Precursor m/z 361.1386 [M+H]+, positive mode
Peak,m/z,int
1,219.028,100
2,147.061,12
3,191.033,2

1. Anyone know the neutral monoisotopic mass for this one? 360.1308
2. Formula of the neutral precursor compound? C19H21FN2O2S
3. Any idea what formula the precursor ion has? C19H22FN2O2S+
4. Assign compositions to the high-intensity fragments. 219.028 C12H8FOS+
5. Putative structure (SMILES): Cc1cc(C(=O)N2CCC(CC(N)=O)CC2)sc1-c1ccc(F)cc1
6. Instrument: Bruker timsTOF Pro 2
7. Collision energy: 40 eV
8. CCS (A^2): 273.4
